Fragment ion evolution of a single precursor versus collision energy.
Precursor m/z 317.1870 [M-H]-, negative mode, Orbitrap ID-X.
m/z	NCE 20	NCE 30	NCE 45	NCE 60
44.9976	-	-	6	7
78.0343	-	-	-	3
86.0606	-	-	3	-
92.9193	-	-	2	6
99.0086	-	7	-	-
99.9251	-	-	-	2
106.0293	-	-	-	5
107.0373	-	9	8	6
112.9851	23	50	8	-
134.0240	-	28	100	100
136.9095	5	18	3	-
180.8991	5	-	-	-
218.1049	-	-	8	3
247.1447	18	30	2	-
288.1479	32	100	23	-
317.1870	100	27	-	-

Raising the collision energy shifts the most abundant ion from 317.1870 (C18H25N2O3-) to 134.0240 (C7H4NO2-).
fragments: 288.1479 C16H20N2O3-, 247.1447 C14H19N2O2-, 134.0240 C7H4NO2-
formula: C18H26N2O3
smiles: CCCC(=O)N1CCC(C(=O)Nc2ccc(OCC)cc2)CC1
